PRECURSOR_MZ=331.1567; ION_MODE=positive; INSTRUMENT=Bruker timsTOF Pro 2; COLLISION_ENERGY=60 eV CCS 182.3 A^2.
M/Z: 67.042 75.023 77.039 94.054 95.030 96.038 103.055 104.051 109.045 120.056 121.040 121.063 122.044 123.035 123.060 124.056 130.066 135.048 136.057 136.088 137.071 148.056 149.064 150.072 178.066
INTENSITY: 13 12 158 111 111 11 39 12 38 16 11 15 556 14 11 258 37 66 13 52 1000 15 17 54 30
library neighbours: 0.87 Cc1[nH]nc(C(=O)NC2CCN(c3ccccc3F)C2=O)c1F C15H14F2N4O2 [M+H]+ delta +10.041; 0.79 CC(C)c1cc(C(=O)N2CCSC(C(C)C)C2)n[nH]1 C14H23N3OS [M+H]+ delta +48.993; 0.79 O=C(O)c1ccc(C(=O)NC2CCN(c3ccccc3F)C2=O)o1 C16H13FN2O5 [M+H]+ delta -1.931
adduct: [M+H]+
formula: C17H19FN4O2
precursor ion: C17H20FN4O2+
groups: amide, lactam, benzene ring, pyrazole, aryl fluoride
smiles: CC(C)c1cc(C(=O)NC2CCN(c3ccccc3F)C2=O)n[nH]1
